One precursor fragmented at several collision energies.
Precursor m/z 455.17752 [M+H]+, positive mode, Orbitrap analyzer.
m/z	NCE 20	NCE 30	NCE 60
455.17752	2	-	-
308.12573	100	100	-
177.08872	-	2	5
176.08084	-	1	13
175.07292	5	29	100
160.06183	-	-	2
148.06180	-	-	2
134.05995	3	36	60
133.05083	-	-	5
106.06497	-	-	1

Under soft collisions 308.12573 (C15H14N7O+) leads; under hard collisions 175.07292 (C7H7N6+) leads.
1. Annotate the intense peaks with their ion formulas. 308.12573 C15H14N7O+, 175.07292 C7H7N6+, 134.05995 C8H8NO+
2. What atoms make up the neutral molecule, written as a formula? C20H22N8O5
3. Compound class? Amino acids, peptides, and analogues
4. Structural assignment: n1c(N)nc(N)c2nc(CN(C)c3ccc(C(=O)NC(CCC(=O)O)C(=O)O)cc3)cnc12
5. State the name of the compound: methotrexate
